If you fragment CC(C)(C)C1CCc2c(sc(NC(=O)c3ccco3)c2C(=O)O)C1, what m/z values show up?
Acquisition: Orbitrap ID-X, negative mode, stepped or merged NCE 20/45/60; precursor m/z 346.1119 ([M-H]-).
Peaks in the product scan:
```text
• 49.008;4
• 67.018;37
• 111.008;5
• 150.001;4
• 207.108;5
• 218.027;4
• 302.121;24
• 346.110;100
```
